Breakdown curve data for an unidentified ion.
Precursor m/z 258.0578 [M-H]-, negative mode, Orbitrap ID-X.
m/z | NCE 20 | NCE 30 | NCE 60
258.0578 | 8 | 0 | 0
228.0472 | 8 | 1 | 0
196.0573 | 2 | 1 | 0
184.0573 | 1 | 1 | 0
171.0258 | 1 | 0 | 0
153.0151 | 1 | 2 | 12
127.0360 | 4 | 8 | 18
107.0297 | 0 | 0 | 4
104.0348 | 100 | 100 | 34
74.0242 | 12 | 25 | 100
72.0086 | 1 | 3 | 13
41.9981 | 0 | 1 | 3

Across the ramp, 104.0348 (C3H6NO3-) is the base peak at the low end and 74.0242 (C2H4NO2-) at the high end.
FRAGMENTS: 127.0360 C7H5F2-; 104.0348 C3H6NO3-; 74.0242 C2H4NO2-; 72.0086 C2H2NO2-
FORMULA: C11H11F2NO4
SMILES: O=C(Cc1ccc(F)c(F)c1)NC(CO)C(=O)O
